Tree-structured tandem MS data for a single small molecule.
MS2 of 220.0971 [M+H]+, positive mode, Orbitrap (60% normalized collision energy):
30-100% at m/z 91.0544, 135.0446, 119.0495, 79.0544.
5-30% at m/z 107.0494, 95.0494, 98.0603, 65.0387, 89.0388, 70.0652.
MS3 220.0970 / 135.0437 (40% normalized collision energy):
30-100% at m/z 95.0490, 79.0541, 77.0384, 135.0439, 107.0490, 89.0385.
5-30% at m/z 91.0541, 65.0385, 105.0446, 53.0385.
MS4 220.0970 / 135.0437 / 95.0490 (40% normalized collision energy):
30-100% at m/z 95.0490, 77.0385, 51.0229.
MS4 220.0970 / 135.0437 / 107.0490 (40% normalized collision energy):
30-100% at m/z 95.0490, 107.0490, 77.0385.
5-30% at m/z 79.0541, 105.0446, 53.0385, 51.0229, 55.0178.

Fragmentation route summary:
C12H14NO3+, minus C4H7NO gives C8H7O2+, minus C2O gives C6H7O+
C12H14NO3+, minus C4H7NO gives C8H7O2+, minus CO gives C7H7O+
1. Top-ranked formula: C12H13NO3
2. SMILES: O=C(O)c1cccc(CN2CCCC2=O)c1
